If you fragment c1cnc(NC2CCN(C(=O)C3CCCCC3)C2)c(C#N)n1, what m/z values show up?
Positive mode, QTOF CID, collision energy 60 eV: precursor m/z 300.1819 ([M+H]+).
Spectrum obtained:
#m/z  RA  Annotation
83.0867  100  C6H11+
135.0678  34  C6H7N4+
70.0667  21  C4H8N+
145.0510  21  C7H5N4+
118.0417  15  C6H4N3+
108.0569  12  C5H6N3+
106.0404  11  C5H4N3+
94.0399  7  C4H4N3+
68.0504  6  C4H6N+
173.0869  5
133.0505  3  C6H5N4+
131.0352  3  C6H3N4+
120.0571  3  C6H6N3+
171.0681  2  C9H7N4+
81.0456  2  C4H5N2+
121.0482  2
